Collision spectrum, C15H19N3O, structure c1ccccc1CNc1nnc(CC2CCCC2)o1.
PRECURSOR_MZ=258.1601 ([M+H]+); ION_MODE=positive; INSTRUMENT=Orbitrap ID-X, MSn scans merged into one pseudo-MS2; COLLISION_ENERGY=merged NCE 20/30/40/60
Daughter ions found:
<peaks>
- MZ 41.039 | relInt 2 | ion C3H5+
- MZ 51.023 | relInt 5
- MZ 63.023 | relInt 5
- MZ 65.038 | relInt 41
- MZ 91.054 | relInt 100 | ion C7H7+
- MZ 110.096 | relInt 2
- MZ 146.071 | relInt 3 | ion C8H8N3+
- MZ 147.079 | relInt 3 | ion C8H9N3+
- MZ 162.103 | relInt 11 | ion C9H12N3+
- MZ 190.109 | relInt 5
- MZ 258.160 | relInt 12 | ion C15H20N3O+
</peaks>
